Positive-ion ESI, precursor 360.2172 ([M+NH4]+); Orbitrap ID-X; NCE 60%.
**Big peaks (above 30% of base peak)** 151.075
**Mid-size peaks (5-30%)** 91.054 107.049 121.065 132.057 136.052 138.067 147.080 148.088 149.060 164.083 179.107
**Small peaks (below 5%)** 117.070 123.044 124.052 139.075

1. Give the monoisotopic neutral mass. 342.1831
2. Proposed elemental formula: C21H26O4
3. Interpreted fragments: 164.083 C10H12O2+; 151.075 C9H11O2+; 138.067 C8H10O2+; 136.052 C8H8O2+; 91.054 C7H7+
4. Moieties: methoxy, benzene ring
5. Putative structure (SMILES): C=CCc1ccc(OC(C)Cc2ccc(OC)c(OC)c2)c(OC)c1
